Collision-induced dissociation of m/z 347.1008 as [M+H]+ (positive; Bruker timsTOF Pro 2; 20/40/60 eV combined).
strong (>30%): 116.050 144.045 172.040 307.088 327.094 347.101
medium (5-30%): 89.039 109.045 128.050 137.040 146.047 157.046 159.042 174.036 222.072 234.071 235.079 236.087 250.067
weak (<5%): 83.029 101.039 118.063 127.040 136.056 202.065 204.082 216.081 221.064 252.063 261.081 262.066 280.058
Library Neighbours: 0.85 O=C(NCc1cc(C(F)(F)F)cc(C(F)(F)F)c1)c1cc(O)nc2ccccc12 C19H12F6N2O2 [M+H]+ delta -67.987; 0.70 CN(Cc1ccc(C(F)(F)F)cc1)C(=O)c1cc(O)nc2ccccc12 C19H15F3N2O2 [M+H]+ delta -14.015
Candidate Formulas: C10H16Cl2N10 (-0.4 ppm), C18H13F3N2O2 (+1.8 ppm), C12H18N4O6S (-3.4 ppm), C12H23FO6S2 (+4.4 ppm), C11H16FN6O4P (-5.6 ppm); 102 CHNOPSFCl formulas within 10 ppm
Formula: C18H13F3N2O2
Neutral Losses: FH (hydrogen fluoride) to 327.094
Smiles: c1(C(=O)NCc2cccc(C(F)(F)F)c2)cc(=O)[nH]c2ccccc12
